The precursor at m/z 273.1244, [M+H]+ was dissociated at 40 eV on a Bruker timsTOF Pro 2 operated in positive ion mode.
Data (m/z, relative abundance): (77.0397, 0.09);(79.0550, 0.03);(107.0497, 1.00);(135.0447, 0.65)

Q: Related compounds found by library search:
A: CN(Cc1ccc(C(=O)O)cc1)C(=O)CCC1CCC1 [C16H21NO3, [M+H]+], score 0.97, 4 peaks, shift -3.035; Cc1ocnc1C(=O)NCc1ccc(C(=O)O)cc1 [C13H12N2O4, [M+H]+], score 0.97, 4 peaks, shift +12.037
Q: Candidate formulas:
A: C8H22ClN4O2P (+0.9 ppm), C15H16N2O3 (+3.8 ppm), C13H13FN6 (-5.3 ppm), C7H20N4O5S (+6.2 ppm), C9H17N6O2P (+7.6 ppm); 27 CHNOPSFCl formulas within 10 ppm
Q: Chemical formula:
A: C15H16N2O3
Q: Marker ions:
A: 77.0397 = phenyl
Q: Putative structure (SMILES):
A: CC(C)c1cc(=O)n(Cc2ccc(C(=O)O)cc2)cn1
